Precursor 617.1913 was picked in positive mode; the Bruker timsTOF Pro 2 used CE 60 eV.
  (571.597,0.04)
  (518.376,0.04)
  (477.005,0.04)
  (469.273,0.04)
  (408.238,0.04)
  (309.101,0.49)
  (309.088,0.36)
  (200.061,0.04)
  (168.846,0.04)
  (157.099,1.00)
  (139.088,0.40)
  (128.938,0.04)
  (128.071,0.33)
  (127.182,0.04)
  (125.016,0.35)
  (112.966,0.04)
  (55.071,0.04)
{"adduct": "[2M+H]+", "formula": "C15H17ClN2O3", "smiles": "O=C1COC2CCN(C(=O)Cc3ccccc3Cl)CC2N1"}
